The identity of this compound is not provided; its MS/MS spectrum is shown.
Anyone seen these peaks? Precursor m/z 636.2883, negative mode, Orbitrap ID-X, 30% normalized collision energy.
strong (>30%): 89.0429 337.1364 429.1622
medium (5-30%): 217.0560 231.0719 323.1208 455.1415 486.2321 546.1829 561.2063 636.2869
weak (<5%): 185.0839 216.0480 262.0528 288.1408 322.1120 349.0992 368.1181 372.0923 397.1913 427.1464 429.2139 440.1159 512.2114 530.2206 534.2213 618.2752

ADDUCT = [M-H]-
NEUTRAL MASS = 637.2974
PRECURSOR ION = C38H42N3O4S-
FRAGMENTS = 618.2752 C38H40N3O3S-; 397.1913 C26H25N2O2-; 337.1364 C20H21N2OS-; 323.1208 C19H19N2OS-; 89.0429 C4H9S-
NEUTRAL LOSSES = H2O (water) to 618.2752
FORMULA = C38H43N3O4S
RDBE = 19
CLASS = Phenylpyridines
GROUPS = carboxylic acid; thioether; benzene ring; pyridine; indole
SMILES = CCOc1ccc(-c2ccc(Cn3c(CC(C)(C)C(=O)O)c(SC(C)(C)C)c4cc(OCc5ccc(C)cn5)ccc43)cc2)cn1
NAME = Fiboflapon
